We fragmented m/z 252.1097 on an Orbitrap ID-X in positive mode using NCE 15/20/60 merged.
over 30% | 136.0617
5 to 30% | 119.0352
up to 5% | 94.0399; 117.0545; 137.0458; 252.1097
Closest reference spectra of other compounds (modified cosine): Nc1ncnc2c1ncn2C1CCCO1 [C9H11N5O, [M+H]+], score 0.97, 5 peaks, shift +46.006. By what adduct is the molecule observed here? [M+H]+. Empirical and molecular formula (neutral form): C10H13N5O3. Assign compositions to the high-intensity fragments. 136.0617 C5H6N5+, 119.0352 C5H3N4+. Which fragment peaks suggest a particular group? 136.0617 = protonated adenine. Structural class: Purine nucleosides / Purine 2-deoxyribonucleosides. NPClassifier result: Carbohydrates; Nucleosides. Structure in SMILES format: Nc1ncnc2c1ncn2C1CC(O)C(CO)O1. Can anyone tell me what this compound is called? 2'-deoxyadenosine. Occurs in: Homo sapiens, Escherichia coli, Ctenodiscus crispatus.
